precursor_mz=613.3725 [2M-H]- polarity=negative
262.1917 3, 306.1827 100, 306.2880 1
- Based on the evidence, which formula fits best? C16H25N3O3
- Which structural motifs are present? carboxylic acid; amide; pyrazole
- SMILES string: CC(C)(C)C(NC(=O)c1cnn(C2CCCCC2)c1)C(=O)O
- Which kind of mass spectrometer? Bruker timsTOF Pro 2
- Which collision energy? 40 eV
- CCS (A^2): 246.4
